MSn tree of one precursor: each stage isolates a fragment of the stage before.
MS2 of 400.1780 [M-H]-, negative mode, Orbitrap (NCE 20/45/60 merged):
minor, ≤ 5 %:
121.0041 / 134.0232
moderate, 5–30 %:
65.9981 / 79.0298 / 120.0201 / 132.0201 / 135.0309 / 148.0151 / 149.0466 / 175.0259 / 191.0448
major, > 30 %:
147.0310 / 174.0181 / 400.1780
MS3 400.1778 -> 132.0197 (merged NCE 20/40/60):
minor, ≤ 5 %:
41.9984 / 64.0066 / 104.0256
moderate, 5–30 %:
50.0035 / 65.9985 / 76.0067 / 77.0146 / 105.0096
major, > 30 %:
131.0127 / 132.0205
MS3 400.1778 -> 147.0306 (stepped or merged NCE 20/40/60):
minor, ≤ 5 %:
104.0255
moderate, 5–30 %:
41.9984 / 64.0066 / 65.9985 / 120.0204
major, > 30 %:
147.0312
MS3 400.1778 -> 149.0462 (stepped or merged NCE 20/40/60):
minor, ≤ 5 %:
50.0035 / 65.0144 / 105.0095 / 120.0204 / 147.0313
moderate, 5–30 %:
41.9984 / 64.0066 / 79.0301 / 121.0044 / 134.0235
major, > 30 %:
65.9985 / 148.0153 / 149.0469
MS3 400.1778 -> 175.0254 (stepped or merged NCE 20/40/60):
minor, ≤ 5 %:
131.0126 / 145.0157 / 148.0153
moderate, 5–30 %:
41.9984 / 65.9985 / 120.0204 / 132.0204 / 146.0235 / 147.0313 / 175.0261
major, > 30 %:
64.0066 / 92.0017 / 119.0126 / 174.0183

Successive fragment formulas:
C23H22N5O2- -(C17H20N2O)-> C6H2N3O-
C23H22N5O2- -(C17H19NO)-> C6H3N4O-
C23H22N5O2- -(C17H17NO)-> C6H5N4O-
C23H22N5O2- -(C16H19N)-> C7H3N4O2-
- What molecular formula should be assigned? C23H23N5O2
- What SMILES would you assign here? O=C(Cn1ncc2c(=O)[nH]cnc21)NC(CCCc1ccccc1)c1ccccc1
